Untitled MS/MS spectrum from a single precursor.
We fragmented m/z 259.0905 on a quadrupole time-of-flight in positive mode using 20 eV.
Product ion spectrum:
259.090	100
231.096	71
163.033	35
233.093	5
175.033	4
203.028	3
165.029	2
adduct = [M+H-NH3]+
neutral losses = CO (carbon monoxide) to 231.096
formula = C14H17N3OS
groups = amide, thioether, benzene ring
smiles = CCCCC(Sc1nncc2ccccc12)C(N)=O
name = 2-(phthalazin-1-ylsulfanyl)hexanamide
